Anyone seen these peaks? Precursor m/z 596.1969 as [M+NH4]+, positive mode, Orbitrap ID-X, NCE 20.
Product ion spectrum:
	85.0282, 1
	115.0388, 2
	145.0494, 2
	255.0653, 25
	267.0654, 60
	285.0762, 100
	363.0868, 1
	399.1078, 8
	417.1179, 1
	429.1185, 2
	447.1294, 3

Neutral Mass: 578.1636
Formula: C27H30O14
Rdbe: 13
Class: Anthraquinones
Smiles: COc1c(CO)c(OC2OC(COC3OCC(O)C(O)C3O)C(O)C(O)C2O)cc2c1C(=O)c1ccccc1C2=O
Name: damnacanthol-3-O-beta-primeveroside
